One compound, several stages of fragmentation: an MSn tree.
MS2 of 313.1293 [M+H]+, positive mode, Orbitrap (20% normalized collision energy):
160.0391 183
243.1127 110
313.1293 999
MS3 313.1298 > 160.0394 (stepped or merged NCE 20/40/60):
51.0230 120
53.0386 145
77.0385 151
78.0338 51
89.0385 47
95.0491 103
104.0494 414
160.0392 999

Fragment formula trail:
C16H17N4O3+ -(C7H11N3O)-> C9H6NO2+
Question: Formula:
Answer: C16H16N4O3
Question: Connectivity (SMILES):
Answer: Cc1ccc2oc(C(=O)N3CCCCC3c3ncon3)cc2n1
